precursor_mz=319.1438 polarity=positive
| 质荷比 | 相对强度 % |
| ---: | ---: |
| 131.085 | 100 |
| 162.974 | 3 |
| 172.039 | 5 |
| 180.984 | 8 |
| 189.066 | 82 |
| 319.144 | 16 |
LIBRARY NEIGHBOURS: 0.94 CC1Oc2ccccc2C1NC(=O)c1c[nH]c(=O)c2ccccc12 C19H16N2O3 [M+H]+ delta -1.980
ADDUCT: [M+H]+
CANDIDATE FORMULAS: C12H19F5N2O2 (-0.5 ppm), C20H18N2O2 (-1.0 ppm), C10H24F2N4OS2 (+1.8 ppm), C14H23ClF4O (-2.6 ppm), C9H20F2N4O6 (+4.5 ppm); 22 CHNOPSFCl formulas within 5 ppm
FORMULA: C20H18N2O2
FRAGMENTS: 189.066 C10H9N2O2+, 172.039 C10H6NO2+, 131.085 C10H11+
SMILES: CC1Cc2ccccc2C1NC(=O)c1c[nH]c(=O)c2ccccc12
INSTRUMENT: Orbitrap ID-X
COLLISION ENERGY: 20% (normalized)
